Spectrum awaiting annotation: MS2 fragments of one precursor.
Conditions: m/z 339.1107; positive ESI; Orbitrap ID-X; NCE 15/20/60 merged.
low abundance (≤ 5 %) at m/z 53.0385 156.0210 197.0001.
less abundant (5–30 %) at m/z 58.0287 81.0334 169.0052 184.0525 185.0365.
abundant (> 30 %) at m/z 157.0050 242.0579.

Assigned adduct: [M+H]+. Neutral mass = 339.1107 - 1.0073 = 338.1034 Da.
Mass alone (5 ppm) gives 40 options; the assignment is C16H19ClN2O4, error +0.3 ppm, RDBE 8.
Sub-formulas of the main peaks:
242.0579 C11H13ClNO3+, loss of C5H7NO
185.0365 C9H10ClO2+, loss of C7H10N2O2
184.0525 C9H11ClNO+, loss of C7H9NO3
81.0334 C5H5O+, loss of C11H15ClN2O3
58.0287 C2H4NO+, loss of C14H16ClNO3
Observed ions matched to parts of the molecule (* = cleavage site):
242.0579 *Cc1cc(Cl)c(OCC(N)=O)c(OCC)c1
184.0525 *NCc1cc(Cl)c(*)c(OCC)c1
81.0334 *Cc1ccco1
58.0287 *CC(N)=O
Compound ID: 2-(2-chloro-6-ethoxy-4-{[(furan-2-ylmethyl)amino]methyl}phenoxy)acetamide; molecular formula C16H19ClN2O4; SMILES CCOc1cc(CNCc2ccco2)cc(Cl)c1OCC(N)=O
